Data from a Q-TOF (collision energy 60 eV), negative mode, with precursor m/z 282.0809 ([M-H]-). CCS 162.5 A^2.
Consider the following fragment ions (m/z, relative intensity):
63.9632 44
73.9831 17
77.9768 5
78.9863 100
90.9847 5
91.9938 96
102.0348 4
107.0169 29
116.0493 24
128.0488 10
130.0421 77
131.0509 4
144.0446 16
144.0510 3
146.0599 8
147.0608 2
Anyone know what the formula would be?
C13H17NO4S
Q: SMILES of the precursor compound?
CC(C(=O)NC1c2ccccc2CC1O)S(C)(=O)=O
